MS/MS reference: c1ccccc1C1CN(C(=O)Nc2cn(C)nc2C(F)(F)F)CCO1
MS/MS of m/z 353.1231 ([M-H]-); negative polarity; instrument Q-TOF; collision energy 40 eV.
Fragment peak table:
95.0259 (3), 119.0497 (2, C8H7O-), 119.0521 (3), 132.0822 (75, C9H10N-), 149.0190 (3), 162.0908 (4, C10H12NO-), 164.0447 (10, C5H5F3N3-), 175.0004 (100), 190.0214 (8), 190.0303 (2)
